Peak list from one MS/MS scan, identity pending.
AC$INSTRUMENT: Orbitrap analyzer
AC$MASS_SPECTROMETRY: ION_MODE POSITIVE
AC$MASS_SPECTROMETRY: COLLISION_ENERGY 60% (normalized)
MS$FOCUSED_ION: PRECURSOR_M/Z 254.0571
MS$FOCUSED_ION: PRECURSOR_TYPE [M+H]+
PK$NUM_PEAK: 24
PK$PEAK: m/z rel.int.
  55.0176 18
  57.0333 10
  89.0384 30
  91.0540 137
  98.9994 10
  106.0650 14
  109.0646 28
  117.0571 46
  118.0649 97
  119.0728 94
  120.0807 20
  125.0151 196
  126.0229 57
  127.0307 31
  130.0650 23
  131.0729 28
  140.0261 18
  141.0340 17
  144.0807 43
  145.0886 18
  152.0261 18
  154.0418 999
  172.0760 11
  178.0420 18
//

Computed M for [M+H]+: 254.0571 - 1.0073 = 253.0498
How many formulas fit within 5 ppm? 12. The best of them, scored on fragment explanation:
C6H13ClN5O2P +1.1 ppm, 91%
C11H12NO4P -2.3 ppm, 99%
C12H12ClNO3 -3.0 ppm, 99%
No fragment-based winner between C12H12ClNO3 and C11H12NO4P; C12H12ClNO3 is assigned (-3.0 ppm, RDBE 7).
What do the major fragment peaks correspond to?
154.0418 C8H9ClN+, loss of C4H4O3
126.0229 C7H7Cl+, loss of C5H6NO3
125.0151 C7H6Cl+, loss of C5H7NO3; chlorobenzyl
119.0728 C8H9N+, loss of C4H4ClO3
118.0649 C8H8N+, loss of C4H5ClO3
117.0571 C8H7N+, loss of C4H6ClO3
91.0540 C7H7+, loss of C5H6ClNO3
Substructures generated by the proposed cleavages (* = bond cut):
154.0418 *CN(*)c1cc(Cl)ccc1C
126.0229 *c1cc(Cl)ccc1C
125.0151 *c1cc(Cl)ccc1C
91.0540 *c1ccc(C)c(*)c1
Correct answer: c1(C)ccc(Cl)cc1N1CC(C(=O)O)CC1=O with formula C12H12ClNO3
